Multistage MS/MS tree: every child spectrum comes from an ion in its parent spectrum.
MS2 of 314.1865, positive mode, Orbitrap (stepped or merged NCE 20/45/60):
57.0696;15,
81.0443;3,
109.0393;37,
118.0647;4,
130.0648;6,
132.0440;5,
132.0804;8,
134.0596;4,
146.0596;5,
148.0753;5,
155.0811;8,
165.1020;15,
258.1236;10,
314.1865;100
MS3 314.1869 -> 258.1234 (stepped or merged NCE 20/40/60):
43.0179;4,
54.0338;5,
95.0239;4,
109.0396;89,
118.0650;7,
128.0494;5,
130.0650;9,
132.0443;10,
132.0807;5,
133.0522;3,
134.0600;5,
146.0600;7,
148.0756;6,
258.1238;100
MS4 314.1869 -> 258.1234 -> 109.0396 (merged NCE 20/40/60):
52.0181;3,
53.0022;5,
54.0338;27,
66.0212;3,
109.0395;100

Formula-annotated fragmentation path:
C18H24N3O2+ -(C4H8)-> C14H16N3O2+ -(C9H11NO)-> C5H5N2O+
1. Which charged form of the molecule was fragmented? [M+H]+
2. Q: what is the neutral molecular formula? C18H23N3O2
3. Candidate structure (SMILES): Cn1nc(C(C)(C)C)cc1C(=O)N1CC(CO)c2ccccc21
